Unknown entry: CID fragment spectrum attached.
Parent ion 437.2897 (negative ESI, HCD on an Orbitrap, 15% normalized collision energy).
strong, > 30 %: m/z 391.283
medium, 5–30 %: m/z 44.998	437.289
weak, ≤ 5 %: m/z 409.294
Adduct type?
[M+HCOO]-
Formula:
C24H40O4
Please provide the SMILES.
C1CC(C(C)CCC(=O)O)C2(C)CCC3C(C(O)CC4CC(O)CCC43C)C12
